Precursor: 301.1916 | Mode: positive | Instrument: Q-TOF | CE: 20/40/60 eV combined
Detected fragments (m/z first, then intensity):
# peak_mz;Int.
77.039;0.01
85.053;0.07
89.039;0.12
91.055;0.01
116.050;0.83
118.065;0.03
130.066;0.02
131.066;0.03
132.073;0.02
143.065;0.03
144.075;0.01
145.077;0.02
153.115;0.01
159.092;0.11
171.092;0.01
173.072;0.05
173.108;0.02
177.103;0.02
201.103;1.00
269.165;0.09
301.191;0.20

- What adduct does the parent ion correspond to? [M+H]+
- Precursor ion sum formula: C18H25N2O2+
- Major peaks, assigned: 201.103 C12H13N2O+, 116.050 C8H6N+, 89.039 C7H5+
- Formula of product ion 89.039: C7H5+
- From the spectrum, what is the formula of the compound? C18H24N2O2
- Translate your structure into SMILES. COC1CCCC1C1COCCN1Cc1ccccc1C#N
